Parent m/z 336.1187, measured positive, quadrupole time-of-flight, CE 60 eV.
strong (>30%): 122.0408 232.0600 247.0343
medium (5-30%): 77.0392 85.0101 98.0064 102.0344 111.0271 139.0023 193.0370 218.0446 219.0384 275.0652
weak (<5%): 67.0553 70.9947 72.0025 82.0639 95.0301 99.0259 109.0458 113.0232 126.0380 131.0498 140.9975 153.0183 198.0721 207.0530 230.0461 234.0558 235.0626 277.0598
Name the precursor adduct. [M+H]+. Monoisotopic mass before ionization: 335.1104. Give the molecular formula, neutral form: C16H18FN3O2S. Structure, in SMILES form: O=C(NCCO)NC1CCCc2nc(-c3ccc(F)cc3)sc21.
